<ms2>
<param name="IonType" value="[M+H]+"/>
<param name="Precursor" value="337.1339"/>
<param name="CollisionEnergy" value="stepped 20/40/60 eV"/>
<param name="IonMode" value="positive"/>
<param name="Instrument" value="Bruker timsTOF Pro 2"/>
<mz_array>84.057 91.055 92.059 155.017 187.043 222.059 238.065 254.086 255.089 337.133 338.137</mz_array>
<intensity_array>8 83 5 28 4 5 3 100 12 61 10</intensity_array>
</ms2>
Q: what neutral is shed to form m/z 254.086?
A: C3H5N3
Q: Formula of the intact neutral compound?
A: C15H20N4O3S
Q: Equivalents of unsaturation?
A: 8
Q: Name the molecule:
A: 3-[(2S,4R)-4-methoxy-1-(4-methylbenzenesulfonyl)pyrrolidin-2-yl]-4-methyl-4H-1,2,4-triazole
Q: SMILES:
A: COC1CC(c2nncn2C)N(S(=O)(=O)c2ccc(C)cc2)C1
